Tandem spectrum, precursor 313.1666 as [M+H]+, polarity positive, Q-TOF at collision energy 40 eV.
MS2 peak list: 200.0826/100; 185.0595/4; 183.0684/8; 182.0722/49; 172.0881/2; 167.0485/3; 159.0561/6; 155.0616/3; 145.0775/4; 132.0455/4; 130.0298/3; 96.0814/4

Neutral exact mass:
312.1586
Ion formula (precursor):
C17H21N4O2+
Q: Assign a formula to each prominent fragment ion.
200.0826 C11H10N3O+, 183.0684 C10H7N4+, 182.0722 C11H8N3+
Composition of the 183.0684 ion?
C10H7N4+
Interpret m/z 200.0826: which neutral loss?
C6H11NO
Suggest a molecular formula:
C17H20N4O2
What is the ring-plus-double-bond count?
10
Which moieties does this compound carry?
alcohol; urea; benzene ring; pyrrolidine; pyrazole
Please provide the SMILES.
Cn1cc(NC(=O)N2CC(O)C3(CC3)C2)c(-c2ccccc2)n1
